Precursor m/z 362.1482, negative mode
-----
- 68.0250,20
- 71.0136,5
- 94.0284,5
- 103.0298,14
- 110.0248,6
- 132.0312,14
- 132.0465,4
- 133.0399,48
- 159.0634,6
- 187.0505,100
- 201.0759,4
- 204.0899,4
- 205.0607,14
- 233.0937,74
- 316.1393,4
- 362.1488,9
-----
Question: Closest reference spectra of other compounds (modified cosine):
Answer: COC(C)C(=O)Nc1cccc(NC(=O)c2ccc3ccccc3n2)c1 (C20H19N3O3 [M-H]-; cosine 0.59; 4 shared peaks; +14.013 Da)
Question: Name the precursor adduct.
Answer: [M+HCOO]-
Question: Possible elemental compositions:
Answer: C9H21F2N5O5 (-3.4 ppm), C14H27Cl2F2N (+3.6 ppm), C15H19N5O3 (+3.8 ppm), C13H16FN9 (-4.0 ppm), C12H25F2NO4S (+8.7 ppm); 31 CHNOPSFCl formulas within 10 ppm
Question: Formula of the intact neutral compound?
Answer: C15H19N5O3
Question: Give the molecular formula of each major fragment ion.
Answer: 233.0937 C12H13N2O3-, 187.0505 C10H7N2O2-, 133.0399 C7H5N2O-
Question: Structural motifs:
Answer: amide, alcohol, pyridine, pyrrolidine
Question: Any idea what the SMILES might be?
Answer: CCOc1ncccc1C(=O)N1CCC(O)(Cn2ccnn2)C1
Question: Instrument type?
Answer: Bruker timsTOF Pro 2
Question: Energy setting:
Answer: 20/40/60 eV combined
Question: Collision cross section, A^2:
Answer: 182.1
